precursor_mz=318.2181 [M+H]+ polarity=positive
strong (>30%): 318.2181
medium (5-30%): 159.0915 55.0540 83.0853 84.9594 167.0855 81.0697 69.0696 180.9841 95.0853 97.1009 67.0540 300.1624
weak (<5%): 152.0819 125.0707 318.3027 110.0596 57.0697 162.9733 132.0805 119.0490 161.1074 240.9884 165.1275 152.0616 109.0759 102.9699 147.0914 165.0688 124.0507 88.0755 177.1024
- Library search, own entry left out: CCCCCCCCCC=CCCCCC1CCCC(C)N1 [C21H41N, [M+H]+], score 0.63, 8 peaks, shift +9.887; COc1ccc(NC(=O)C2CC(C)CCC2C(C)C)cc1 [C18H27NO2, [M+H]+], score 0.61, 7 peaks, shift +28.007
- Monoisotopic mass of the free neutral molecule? 317.2103
- Possible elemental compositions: C11H27N9S (-0.6 ppm), C18H27N3O2 (+1.6 ppm), C15H28FN3O3 (-2.0 ppm), C8H25F2N9O2 (+2.8 ppm); 7 CHNOPSFCl formulas within 5 ppm
- Based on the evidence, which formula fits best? C18H27N3O2
- Interpreted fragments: 159.0915 C10H11N2+, 83.0853 C6H11+, 81.0697 C6H9+, 69.0696 C5H9+, 55.0540 C4H7+
- Which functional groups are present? nitrile; morpholine
- Assigned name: 2-(4-butylcyclohexyl)-5-(4-morpholinyl)-1,3-oxazole-4-carbonitrile
- Molecular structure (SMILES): CCCCC1CCC(c2nc(C#N)c(N3CCOCC3)o2)CC1
- Which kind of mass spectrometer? Orbitrap ID-X
- Energy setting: NCE 20/45/60 merged
